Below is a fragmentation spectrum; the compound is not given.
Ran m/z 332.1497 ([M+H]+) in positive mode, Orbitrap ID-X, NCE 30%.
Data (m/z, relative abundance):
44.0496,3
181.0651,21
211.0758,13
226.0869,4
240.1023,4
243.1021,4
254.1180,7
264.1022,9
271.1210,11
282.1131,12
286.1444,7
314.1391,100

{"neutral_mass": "331.1420", "precursor_ion": "C18H22NO5+", "fragments": "314.1391 C18H20NO4+, 286.1444 C17H20NO3+, 282.1131 C17H16NO3+, 271.1210 C16H17NO3+, 264.1022 C17H14NO2+, 254.1180 C16H16NO2+, 211.0758 C14H11O2+, 181.0651 C13H9O+", "neutral_losses": "H2O (water) to 314.1391", "formula": "C18H21NO5", "rdbe": "9", "class": "Amaryllidaceae alkaloids / Tazettine-type amaryllidaceae alkaloids", "np_class": "Alkaloids / Tyrosine alkaloids / Amarylidaceae alkaloids", "groups": "alcohol, methoxy, tertiary amine, benzene ring, pyrrolidine", "smiles": "c12cc3c(cc1C14C=CC(OC)CC1N(C)CC4(O)OC2)OCO3", "name": "Tazettine", "main_family": "Amaryllidaceae"}
